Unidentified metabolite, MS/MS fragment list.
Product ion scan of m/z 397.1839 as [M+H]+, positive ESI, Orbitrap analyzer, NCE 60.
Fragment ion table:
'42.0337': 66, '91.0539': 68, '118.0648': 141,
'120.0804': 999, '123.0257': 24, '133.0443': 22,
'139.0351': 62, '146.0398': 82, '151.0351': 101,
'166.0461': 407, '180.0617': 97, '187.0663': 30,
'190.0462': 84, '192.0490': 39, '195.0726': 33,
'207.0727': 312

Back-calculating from [M+H]+, 397.1839 - 1.0073 yields a neutral mass of 396.1766 Da.
Within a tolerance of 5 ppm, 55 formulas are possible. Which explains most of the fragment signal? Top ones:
C22H22F2N4O +1.2 ppm, 99%
C19H23F3N4O2 -1.7 ppm, 99%
C20H27F2N2O2P -3.0 ppm, 99%
C12H23F3N10S -3.5 ppm, 80%
C21H27ClF2N2O -3.5 ppm, 99%
Tie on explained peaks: C22H22F2N4O vs C19H23F3N4O2. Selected C22H22F2N4O at +1.2 ppm, RDBE 13.
With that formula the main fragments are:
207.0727 C11H9F2N2+, loss of C11H14N2O
190.0462 C11H6F2N+, loss of C11H17N3O
120.0804 C8H10N+, loss of C14H13F2N3O
118.0648 C8H8N+, loss of C14H15F2N3O
91.0539 C7H7+, loss of C15H16F2N4O; benzyl/tropylium
Likely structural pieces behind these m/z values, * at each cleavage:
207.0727 *Cc1cn(C)nc1-c1cc(F)ccc1F
120.0804 *CNc1cccc(C*)c1
118.0648 *CNc1cccc(C*)c1
91.0539 *Cc1cccc(*)c1
All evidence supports C22H22F2N4O with the connectivity Cn1cc(CNc2cccc(CN3CCCC3=O)c2)c(-c2cc(F)ccc2F)n1.
